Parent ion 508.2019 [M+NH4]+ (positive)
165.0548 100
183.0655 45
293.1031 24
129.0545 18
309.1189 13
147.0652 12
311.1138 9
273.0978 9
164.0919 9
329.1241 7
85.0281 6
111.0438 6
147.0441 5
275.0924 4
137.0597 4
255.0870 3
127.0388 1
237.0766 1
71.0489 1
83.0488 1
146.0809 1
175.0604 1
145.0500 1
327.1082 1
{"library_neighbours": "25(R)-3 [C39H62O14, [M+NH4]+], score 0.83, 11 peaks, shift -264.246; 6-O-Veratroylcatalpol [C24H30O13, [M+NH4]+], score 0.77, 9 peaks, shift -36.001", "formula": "C21H30O13", "fragments": "293.1031 C15H17O6+; 183.0655 C9H11O4+; 165.0548 C9H9O3+", "np_class": "Terpenoids > Monoterpenoids", "name": "Teucardoside", "smiles": "C1(CO)OC(OC2OC=CC3(OC4OC(C)C(O)C(O)C4O)C(=O)C=C(C)C23)C(O)C(O)C1O", "main_family": "Lamiaceae", "instrument": "Orbitrap ID-X", "collision_energy": "NCE 15"}
